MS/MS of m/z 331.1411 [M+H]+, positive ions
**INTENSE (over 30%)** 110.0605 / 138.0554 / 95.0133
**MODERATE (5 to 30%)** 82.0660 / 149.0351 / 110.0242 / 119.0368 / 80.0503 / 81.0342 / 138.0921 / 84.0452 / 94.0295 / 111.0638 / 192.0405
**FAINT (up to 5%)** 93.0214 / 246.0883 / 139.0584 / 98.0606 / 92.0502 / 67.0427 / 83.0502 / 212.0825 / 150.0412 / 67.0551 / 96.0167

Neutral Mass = 330.1328
Candidate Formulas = C17H14N8 (-1.0 ppm), C15H23ClN2O4 (-2.5 ppm), C16H18N4O4 (+3.1 ppm), C10H23ClN4O6 (+9.7 ppm); 56 CHNOPSFCl formulas within 10 ppm
Formula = C16H18N4O4
Fragments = 149.0351 C7H5N2O2+; 138.0554 C7H8NO2+; 110.0605 C6H8NO+; 82.0660 C5H8N+; 80.0503 C5H6N+
Rdbe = 10
Smiles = O=C(NCc1noc(-c2ccco2)n1)C1(C(=O)NC2CC2)CCC1
Name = N1-cyclopropyl-N'1-{[5-(furan-2-yl)-1,2,4-oxadiazol-3-yl]methyl}cyclobutane-1,1-dicarboxamide
Instrument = Bruker timsTOF Pro 2
Collision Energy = 40 eV
Ccs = 178.0
